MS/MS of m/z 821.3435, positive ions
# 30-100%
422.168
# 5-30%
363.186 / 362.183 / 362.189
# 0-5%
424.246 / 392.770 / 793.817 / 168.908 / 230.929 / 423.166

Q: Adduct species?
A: [2M+Na]+
Q: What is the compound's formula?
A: C19H24F3N3O3
Q: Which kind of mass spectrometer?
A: Bruker timsTOF Pro 2
Q: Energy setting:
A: 60 eV
Q: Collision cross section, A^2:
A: 276.7
